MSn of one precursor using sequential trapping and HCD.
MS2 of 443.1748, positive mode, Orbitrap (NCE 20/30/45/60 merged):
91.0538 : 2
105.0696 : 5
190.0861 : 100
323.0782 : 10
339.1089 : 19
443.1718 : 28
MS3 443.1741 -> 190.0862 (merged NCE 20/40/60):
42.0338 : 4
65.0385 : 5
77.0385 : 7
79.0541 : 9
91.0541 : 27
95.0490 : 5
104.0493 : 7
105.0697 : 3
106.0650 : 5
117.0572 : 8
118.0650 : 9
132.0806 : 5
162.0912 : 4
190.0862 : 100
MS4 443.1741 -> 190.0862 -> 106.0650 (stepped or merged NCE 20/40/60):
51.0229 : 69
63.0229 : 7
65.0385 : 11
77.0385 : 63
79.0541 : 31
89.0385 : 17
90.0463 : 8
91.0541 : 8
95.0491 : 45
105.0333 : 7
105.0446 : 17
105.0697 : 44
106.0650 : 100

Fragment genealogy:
C22H27N4O4S+ -(C11H15N3O2S)-> C11H12NO2+ -(C4H4O2)-> C7H8N+
Q: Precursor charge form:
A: [M+H]+
Q: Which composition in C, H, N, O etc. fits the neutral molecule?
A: C22H26N4O4S
Q: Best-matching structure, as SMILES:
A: O=C(NCCN1c2ccccc2N(C2CC2)S1(=O)=O)c1ccc(N2CCOCC2)cc1
